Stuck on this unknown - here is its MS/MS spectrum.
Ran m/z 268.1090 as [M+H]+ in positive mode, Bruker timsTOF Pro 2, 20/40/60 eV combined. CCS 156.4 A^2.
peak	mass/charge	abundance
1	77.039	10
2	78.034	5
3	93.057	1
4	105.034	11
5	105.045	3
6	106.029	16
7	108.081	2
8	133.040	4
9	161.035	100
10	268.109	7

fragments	161.035 C8H5N2O2+; 133.040 C7H5N2O+; 105.045 C6H5N2+; 105.034 C7H5O+; 77.039 C6H5+
diagnostic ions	77.039 = phenyl
formula	C15H13N3O2
smiles	CN(C(=O)c1cc(-c2ccco2)[nH]n1)c1ccccc1
name	5-(furan-2-yl)-N-methyl-N-phenyl-1H-pyrazole-3-carboxamide
